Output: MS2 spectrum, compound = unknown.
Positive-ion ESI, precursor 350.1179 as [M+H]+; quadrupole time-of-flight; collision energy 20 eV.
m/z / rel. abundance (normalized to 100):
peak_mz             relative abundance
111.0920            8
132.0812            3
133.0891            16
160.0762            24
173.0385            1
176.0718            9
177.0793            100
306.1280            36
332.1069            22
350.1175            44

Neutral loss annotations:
H2O (water) to 332.1069; CO2 (carbon dioxide) to 306.1280
Neutral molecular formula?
C16H19N3O4S
Canonical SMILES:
CC(C)n1cnc(S(=O)(=O)N2CCCc3cc(C(=O)O)ccc32)c1
